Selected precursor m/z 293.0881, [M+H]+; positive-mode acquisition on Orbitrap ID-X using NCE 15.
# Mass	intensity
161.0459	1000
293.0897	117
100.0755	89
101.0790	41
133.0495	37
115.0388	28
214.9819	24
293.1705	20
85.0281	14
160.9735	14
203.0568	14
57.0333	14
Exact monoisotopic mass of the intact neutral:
292.0808
Precursor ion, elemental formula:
C12H13N4O5+
Fragment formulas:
161.0459 C7H5N4O+, 133.0495 C5H9O4+
Which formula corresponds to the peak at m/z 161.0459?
C7H5N4O+
Which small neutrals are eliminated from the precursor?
C5H8O4 (an anhydropentose) to 161.0459
Suggest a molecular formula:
C12H12N4O5
Rings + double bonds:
9
So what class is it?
Nucleosides, nucleotides, and analogues > Pyrrolopyrimidine nucleosides and nucleotides
Which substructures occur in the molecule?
alcohol, nitrile, pyrimidine
Elucidated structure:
N#Cc1cn(C2OC(CO)C(O)C2O)c2nc[nH]c(=O)c12
Record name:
Jaspamycin
